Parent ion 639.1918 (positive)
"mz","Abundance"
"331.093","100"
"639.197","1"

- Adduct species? [2M+Na]+
- Formula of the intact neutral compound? C15H12N6O2
- Which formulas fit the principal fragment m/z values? 331.093 C15H12N6NaO2+
- Instrument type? Bruker timsTOF Pro 2
- Energy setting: stepped 20/40/60 eV
- CCS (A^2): 283.5
